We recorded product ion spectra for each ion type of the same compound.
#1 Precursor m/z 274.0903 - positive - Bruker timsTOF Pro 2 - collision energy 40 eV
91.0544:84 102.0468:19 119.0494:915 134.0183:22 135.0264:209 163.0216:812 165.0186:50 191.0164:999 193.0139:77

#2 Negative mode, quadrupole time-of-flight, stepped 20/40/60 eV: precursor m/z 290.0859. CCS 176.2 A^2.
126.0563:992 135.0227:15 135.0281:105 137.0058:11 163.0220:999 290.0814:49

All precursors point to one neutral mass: 291.0936 from 274.0903 as [M+H-H2O]+; 291.0932 from 290.0859 as [M-H]-.
Q: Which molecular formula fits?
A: C15H17NO3S
Q: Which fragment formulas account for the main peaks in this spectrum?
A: from the [M+H-H2O]+ precursor, 191.0164 C10H7O2S+; 163.0216 C9H7OS+; 135.0264 C8H7S+
Q: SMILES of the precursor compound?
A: Cc1ccc(-c2ccc(C(=O)NCC3(CO)CC3)s2)o1
Q: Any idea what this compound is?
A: N-{[1-(hydroxymethyl)cyclopropyl]methyl}-5-(5-methylfuran-2-yl)thiophene-2-carboxamide
